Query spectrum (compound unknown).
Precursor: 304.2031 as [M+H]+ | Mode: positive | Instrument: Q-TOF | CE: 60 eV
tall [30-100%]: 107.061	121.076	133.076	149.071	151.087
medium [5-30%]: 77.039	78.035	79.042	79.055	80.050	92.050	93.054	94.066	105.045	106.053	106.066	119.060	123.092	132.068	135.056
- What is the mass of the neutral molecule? 303.1947
- Parent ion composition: C17H26N3O2+
- MS2 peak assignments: 151.087 C8H11N2O+, 149.071 C8H9N2O+, 133.076 C8H9N2+, 121.076 C7H9N2+, 107.061 C6H7N2+, 94.066 C6H8N+, 80.050 C5H6N+, 79.042 C5H5N+
- Note: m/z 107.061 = C6H7N2+
- Seeing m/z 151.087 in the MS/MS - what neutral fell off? C9H15NO
- Candidate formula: C17H25N3O2
- In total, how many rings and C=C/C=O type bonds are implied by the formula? 7
- Which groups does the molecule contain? amide; pyridine; piperidine
- Resolved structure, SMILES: CN(C)c1ccncc1C(=O)N1CCCC(OCC2CC2)C1
